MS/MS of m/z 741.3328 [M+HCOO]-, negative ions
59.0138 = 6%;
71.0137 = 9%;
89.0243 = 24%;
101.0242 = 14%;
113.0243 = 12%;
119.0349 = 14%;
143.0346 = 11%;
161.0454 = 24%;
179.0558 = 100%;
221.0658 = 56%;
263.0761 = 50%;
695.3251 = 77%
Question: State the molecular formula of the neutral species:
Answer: C35H52O14
Question: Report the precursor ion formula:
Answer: C36H53O16-
Question: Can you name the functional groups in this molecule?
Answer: lactone, alcohol, glycoside, steroid-type tetracycle
Question: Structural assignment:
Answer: CC12CCC(OC3OC(CO)C(O)C(O)C3OC3OC(CO)C(O)C(O)C3O)CC1=CCC1C2CCC2(C)C(C3=CC(=O)OC3)CCC12O
Question: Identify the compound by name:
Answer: Xysmalorin
Question: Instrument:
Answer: Orbitrap ID-X
Question: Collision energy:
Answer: NCE 20%
